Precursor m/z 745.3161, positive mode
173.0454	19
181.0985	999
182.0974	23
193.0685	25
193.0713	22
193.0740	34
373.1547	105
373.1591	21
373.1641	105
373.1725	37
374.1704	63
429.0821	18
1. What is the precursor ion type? [2M+H]+
2. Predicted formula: C17H20N6O4
3. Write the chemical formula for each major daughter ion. 181.0985 C9H13N2O2+
4. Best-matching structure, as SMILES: Cn1c(=O)c2[nH]c(CN3CCN(C(=O)c4ccco4)CC3)nc2n(C)c1=O
5. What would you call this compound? 8-{[4-(furan-2-carbonyl)piperazin-1-yl]methyl}-1,3-dimethyl-2,3,6,7-tetrahydro-1H-purine-2,6-dione
6. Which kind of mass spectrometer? Bruker timsTOF Pro 2
7. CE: 40 eV
